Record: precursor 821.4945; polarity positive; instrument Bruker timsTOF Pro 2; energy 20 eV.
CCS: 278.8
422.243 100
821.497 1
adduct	[2M+Na]+
neutral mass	399.2522
formula	C23H33N3O3
